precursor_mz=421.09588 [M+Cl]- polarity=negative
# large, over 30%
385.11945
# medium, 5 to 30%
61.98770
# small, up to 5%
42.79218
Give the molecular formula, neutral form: C23H18N2O4. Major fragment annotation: 385.11945 C23H17N2O4-. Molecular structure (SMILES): CCOc1ccccc1-c1cc(=O)c2ccc(NC(=O)c3ccncc3)cc2o1. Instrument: Orbitrap ID-X. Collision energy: 15% (normalized).
